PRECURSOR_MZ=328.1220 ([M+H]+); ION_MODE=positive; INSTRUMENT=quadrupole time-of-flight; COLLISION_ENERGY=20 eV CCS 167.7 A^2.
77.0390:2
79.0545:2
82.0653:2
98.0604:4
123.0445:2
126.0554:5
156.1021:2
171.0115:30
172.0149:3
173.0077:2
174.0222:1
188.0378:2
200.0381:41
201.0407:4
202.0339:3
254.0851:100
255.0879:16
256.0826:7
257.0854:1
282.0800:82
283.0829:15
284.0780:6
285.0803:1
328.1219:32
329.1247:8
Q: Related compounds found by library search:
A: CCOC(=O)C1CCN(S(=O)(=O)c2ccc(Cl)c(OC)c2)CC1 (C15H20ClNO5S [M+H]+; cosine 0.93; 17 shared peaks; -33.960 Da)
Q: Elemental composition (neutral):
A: C15H21NO5S
Q: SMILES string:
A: CCOC(=O)C1CCN(S(=O)(=O)c2ccccc2OC)CC1
